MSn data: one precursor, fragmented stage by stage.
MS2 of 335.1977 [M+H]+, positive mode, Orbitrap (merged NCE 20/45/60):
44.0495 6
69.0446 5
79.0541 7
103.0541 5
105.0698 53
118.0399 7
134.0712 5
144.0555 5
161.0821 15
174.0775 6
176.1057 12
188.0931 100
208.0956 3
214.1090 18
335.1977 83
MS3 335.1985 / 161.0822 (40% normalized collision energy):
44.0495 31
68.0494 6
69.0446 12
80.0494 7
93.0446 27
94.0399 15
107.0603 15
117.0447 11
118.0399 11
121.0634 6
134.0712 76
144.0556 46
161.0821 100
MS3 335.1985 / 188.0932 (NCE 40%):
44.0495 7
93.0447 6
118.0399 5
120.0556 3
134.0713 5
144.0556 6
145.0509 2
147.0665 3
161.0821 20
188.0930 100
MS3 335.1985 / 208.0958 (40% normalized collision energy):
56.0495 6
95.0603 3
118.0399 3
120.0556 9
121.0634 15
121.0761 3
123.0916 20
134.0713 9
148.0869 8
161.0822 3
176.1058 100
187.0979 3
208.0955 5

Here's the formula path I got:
C19H23N6+, minus C11H14N2 gives C8H9N4+
C19H23N6+, minus C10H13N gives C9H10N5+
Formula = C19H22N6
Smiles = c1ccc(CCN2CCN(c3cc(-n4ccnc4)ncn3)CC2)cc1
